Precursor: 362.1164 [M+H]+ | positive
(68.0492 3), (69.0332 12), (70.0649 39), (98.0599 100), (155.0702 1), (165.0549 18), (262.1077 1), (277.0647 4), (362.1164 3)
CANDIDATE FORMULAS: C12H20ClN7O2S (+1.0 ppm), C17H19N3O4S (-1.4 ppm), C12H22F2NO7P (-3.0 ppm), C16H22F2NO2PS (+4.0 ppm); 48 CHNOPSFCl formulas within 5 ppm
FORMULA: C17H19N3O4S
FRAGMENTS: 165.0549 C9H9O3+, 98.0599 C5H8NO+, 70.0649 C4H8N+
CLASS: Methoxybenzenes
GROUPS: amide, lactam, methoxy, benzene ring, thiazole
SMILES: COc1ccc(C(=O)N(CN2CCCC2=O)c2nccs2)cc1OC
INSTRUMENT: Orbitrap ID-X
COLLISION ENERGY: stepped or merged NCE 20/30/60
